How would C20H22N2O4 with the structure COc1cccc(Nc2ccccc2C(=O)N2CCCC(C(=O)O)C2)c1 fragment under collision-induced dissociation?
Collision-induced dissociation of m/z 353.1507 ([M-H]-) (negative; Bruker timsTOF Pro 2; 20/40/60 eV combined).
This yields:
No.	Mass	rel. int.
1	181.053	0.04
2	182.061	0.48
3	183.068	0.33
4	198.092	0.15
5	223.088	0.07
6	241.098	0.16
7	309.161	0.39
8	353.151	1.00
CCS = 184.6
